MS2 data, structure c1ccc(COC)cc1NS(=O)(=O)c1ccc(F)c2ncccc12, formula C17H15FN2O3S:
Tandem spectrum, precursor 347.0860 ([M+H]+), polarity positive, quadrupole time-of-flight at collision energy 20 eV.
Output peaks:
147.048  50, 224.086  62, 231.092  35, 248.074  44, 249.082  160, 250.090  110
251.098  510, 264.070  139, 269.055  93 "C15H10FN2S+", 279.040  56, 280.023  123, 280.047  104
297.050  944 "C16H10FN2OS+", 298.035  35 "C16H9FNO2S+", 299.048  83, 315.061  1000 "C16H12FN2O2S+", 317.059  92, 347.087  546 "C17H16FN2O3S+"
Collision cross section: 168.9
